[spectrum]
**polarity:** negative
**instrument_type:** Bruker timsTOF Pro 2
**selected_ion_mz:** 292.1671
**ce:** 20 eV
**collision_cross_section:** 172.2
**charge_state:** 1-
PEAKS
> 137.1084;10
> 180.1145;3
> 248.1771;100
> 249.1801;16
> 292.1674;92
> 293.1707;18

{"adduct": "[M-H]-", "candidate_formulas": "C15H23N3O3 (+1.5 ppm), C13H25F2N3S (+2.2 ppm), C13H22F3N3O (+9.8 ppm); 13 CHNOPSFCl formulas within 10 ppm", "formula": "C15H23N3O3", "smiles": "O=C(c1c(C)nn(CCC)c1C)N1CCCC(C(=O)O)C1"}
